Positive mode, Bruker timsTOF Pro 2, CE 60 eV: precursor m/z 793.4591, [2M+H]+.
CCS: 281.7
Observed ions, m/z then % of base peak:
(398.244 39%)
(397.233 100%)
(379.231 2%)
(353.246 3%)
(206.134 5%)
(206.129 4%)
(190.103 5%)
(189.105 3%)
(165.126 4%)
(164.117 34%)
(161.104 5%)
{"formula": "C21H28N6O2", "fragments": "206.129 C11H16N3O+, 164.117 C9H14N3+", "smiles": "Cc1cc(N2CCCC(NC(=O)c3ccnc(N4CCC(C)C4)c3)C2=O)n(C)n1"}
